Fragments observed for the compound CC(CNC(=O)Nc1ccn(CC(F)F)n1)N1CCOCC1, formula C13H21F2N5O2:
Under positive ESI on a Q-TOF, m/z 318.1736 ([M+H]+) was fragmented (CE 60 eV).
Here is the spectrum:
major: 128.1078 [C7H14NO+] 154.0418 174.0481 [C6H6F2N3O+]
moderate: 69.0094 [C2HN2O+] 79.0296 [C4H3N2+] 81.0450 [C4H5N2+] 83.0480 [C5H7O+] 84.0247 84.0805 [C5H10N+] 86.0400 96.0560 [C4H6N3+] 99.0363 106.0408 107.0242 [C5H3N2O+] 111.0364 126.0464 [C5H5FN3+] 127.0308 128.0623 [C5H7FN3+] 134.0351 [C6H4N3O+] 148.0687 [C5H8F2N3+]
